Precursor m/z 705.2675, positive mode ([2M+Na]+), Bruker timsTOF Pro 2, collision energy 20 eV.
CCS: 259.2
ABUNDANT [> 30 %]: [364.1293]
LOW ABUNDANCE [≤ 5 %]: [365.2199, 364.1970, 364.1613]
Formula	C17H24ClNO4
